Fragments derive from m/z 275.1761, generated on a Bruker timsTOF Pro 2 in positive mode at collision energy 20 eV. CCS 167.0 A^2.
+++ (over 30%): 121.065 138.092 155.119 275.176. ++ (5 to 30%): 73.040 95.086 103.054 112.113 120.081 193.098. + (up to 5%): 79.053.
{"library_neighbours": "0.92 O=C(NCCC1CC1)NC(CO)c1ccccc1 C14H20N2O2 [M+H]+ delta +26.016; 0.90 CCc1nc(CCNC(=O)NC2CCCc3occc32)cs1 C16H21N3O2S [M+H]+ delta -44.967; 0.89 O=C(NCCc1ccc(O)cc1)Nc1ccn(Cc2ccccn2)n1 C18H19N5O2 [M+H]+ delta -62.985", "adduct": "[M+H]+", "formula": "C16H22N2O2", "smiles": "O=C(NCCC1=CCCC1)NC(CO)c1ccccc1"}
